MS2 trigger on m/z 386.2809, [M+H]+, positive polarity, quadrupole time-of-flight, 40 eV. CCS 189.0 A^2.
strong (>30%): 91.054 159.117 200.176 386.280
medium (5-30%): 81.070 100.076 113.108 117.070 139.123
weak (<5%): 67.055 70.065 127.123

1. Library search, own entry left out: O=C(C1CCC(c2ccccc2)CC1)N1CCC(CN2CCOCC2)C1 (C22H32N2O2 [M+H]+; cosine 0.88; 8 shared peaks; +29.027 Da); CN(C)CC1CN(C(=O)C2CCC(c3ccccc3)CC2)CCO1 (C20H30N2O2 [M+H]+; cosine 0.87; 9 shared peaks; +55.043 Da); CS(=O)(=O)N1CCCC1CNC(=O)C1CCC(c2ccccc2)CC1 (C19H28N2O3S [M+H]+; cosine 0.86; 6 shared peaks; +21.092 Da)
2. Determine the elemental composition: C23H35N3O2
3. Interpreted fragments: 200.176 C10H22N3O+, 159.117 C12H15+, 113.108 C6H13N2+, 91.054 C7H7+, 81.070 C6H9+
4. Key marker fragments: 100.076 = methylene-morpholinium; 91.054 = benzyl/tropylium
5. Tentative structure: CN1CCN(CC2CN(C(=O)C3CCCCC3c3ccccc3)CCO2)CC1
